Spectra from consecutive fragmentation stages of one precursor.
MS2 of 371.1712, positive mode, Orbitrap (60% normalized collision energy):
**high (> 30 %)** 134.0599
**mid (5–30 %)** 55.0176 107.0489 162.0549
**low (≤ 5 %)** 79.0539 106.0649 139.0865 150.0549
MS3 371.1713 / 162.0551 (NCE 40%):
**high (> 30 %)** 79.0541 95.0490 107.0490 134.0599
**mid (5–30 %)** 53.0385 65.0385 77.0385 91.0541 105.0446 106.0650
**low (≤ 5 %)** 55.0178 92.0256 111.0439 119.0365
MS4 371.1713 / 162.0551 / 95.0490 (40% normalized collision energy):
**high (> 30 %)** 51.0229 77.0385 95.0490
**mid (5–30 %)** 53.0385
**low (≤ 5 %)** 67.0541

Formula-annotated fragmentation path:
C19H23N4O4+, minus C10H15N3O2 gives C9H8NO2+, minus C3HNO gives C6H7O+
adduct: [M+H]+
formula: C19H22N4O4
smiles: c12ccccc1N(CCC(=O)N1CCCC(c3nc(C)no3)C1)C(=O)CO2
